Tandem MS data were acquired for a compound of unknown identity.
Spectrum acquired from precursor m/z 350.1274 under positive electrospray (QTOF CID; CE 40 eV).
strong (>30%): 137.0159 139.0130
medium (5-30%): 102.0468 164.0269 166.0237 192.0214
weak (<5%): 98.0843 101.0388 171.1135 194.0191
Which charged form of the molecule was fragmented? [M+H]+
So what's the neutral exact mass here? 349.1193
Parent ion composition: C17H21ClN3O3+
What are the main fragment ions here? 192.0214 C10H7ClNO+; 164.0269 C9H7ClN+
Assign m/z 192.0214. C10H7ClNO+
Precursor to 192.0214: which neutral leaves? C7H14N2O2
What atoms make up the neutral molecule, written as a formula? C17H20ClN3O3
How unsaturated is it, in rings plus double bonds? 9
Functional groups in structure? amide; methoxy; tertiary amine; benzene ring; piperazine; aryl chloride
Tentative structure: COCC(=O)N1CCN(Cc2coc(-c3cccc(Cl)c3)n2)CC1
Library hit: 1-(4-{[2-(3-chlorophenyl)-1,3-oxazol-4-yl]methyl}piperazin-1-yl)-2-methoxyethan-1-one
